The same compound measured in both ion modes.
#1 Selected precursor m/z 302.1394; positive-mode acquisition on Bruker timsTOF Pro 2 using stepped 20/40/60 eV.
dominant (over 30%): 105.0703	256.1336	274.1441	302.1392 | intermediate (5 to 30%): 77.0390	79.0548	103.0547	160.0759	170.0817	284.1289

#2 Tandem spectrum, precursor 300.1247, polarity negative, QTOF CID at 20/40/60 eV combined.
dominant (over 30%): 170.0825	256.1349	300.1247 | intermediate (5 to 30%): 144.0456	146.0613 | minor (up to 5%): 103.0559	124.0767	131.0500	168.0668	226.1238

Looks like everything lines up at 301.1321 from 302.1394 as [M+H]+; 301.1320 from 300.1247 as [M-H]- neutral.
Deduce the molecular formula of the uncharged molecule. C17H19NO4
What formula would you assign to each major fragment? from the [M-H]- precursor, 256.1349 C16H18NO2-; 170.0825 C8H12NO3-; 146.0613 C9H8NO-; 144.0456 C9H6NO-; 131.0500 C9H7O-
Structure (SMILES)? O=C(C1Cc2ccccc21)N1CC2COCCC2(C(=O)O)C1
